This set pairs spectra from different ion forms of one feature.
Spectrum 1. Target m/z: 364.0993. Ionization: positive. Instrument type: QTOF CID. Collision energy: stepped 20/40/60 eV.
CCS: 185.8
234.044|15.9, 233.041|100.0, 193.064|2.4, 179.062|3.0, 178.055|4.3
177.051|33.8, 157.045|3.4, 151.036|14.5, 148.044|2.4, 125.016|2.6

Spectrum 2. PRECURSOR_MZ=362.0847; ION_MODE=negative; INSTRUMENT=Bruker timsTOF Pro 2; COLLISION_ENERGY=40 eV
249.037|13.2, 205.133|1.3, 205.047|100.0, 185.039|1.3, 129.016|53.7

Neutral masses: 363.0920 from 364.0993 as [M+H]+, 363.0920 from 362.0847 as [M-H]-.
Elemental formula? C18H15F2NO5. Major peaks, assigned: from the [M-H]- precursor, 205.047 C12H7F2O-; 129.016 C6H3F2O-. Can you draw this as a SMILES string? O=C(O)C1COCCN1C(=O)c1ccc(Oc2ccc(F)c(F)c2)cc1.
